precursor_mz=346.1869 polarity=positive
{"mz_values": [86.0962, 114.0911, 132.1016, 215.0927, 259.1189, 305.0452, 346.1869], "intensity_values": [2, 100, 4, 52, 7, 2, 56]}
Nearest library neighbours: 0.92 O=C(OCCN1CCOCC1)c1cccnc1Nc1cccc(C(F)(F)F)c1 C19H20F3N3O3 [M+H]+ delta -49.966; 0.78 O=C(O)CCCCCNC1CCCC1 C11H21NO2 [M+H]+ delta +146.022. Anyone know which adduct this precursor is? [M+H]+. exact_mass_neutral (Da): 345.1801. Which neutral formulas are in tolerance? C15H25F2N5S (-0.7 ppm), C17H23N5O3 (-1.4 ppm), C16H31Cl2F2N (-1.6 ppm), C16H27NO7 (+2.5 ppm), C10H28FN7OS2 (+4.5 ppm); 19 CHNOPSFCl formulas within 5 ppm. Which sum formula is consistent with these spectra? C17H23N5O3. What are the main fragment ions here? 259.1189 C13H15N4O2+, 215.0927 C11H11N4O+, 132.1016 C6H14NO2+, 114.0911 C6H12NO+. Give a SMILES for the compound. Cn1cc(-c2cc(CNC(=O)OCCN3CCOCC3)ccn2)cn1. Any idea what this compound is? 2-(morpholin-4-yl)ethyl N-{[2-(1-methyl-1H-pyrazol-4-yl)pyridin-4-yl]methyl}carbamate. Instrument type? Orbitrap ID-X. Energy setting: NCE 20.
